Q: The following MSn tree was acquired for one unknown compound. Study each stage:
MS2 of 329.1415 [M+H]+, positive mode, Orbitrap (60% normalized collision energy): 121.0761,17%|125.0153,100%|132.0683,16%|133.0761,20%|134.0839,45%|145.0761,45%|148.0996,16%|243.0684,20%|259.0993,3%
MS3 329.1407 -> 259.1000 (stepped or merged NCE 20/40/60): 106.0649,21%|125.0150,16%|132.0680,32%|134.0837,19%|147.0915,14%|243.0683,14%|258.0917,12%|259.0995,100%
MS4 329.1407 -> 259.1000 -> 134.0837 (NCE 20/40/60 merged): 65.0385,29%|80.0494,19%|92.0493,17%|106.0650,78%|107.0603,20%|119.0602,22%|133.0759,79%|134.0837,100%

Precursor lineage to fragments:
C19H22ClN2O+ -(C4H6O)-> C15H16ClN2+ -(C7H6Cl)-> C8H10N2+
Formula: C19H21ClN2O
Structure, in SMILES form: CC1CCN(c2cc(N)cc(C(=O)c3ccc(Cl)cc3)c2)CC1
